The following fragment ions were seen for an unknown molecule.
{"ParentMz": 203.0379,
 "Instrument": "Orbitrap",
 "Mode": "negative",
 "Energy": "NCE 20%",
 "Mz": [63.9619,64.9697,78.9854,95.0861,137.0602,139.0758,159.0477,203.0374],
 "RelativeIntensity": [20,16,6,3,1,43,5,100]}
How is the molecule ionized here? [M-H]-
Neutral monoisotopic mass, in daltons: 204.0456
What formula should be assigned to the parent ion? C8H11O4S-
Propose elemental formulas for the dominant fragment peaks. 159.0477 C7H11O2S-, 139.0758 C8H11O2-, 95.0861 C7H11-, 78.9854 CH3O2S-, 64.9697 HO2S-, 63.9619 O2S-
Q: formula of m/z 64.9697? HO2S-
Identify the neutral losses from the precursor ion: CO2 (carbon dioxide) to 159.0477; O2S (sulfur dioxide) to 139.0758
State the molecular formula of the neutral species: C8H12O4S
Degrees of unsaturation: 3
What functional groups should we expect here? carboxylic acid
Q: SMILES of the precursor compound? C1CC2(CCS1(=O)=O)CC2C(=O)O
